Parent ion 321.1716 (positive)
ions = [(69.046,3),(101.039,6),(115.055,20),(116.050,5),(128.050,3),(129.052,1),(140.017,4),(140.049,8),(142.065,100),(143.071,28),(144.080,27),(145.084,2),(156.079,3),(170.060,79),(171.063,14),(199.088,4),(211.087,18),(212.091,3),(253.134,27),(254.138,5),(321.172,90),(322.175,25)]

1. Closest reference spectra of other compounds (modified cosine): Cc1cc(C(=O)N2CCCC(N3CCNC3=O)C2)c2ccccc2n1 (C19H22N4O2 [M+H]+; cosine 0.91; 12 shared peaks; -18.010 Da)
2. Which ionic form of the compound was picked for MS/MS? [M+H]+
3. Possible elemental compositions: C19H20N4O (+1.9 ppm), C14H20F4N4 (+6.0 ppm), C17H30Cl2O (-9.5 ppm); 30 CHNOPSFCl formulas within 10 ppm
4. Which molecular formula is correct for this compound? C19H20N4O
5. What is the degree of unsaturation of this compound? 12
6. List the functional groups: amide; benzene ring; pyridine; piperidine; imidazole
7. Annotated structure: Cc1cc(C(=O)N2CCC(n3ccnc3)CC2)c2ccccc2n1
8. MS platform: Bruker timsTOF Pro 2
9. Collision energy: stepped 20/40/60 eV
10. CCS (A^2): 175.6
